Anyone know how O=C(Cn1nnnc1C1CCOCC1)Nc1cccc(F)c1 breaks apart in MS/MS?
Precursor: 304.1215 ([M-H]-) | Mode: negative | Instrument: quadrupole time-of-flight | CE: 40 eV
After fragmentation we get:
Strong:
110.0416 [C6H5FN-] 125.0723 150.0361 [C8H5FNO-] 153.0783 [C6H9N4O-]
Medium:
108.0459 110.0612
Weak:
136.0197 213.1034 261.1039
CCS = 167.3
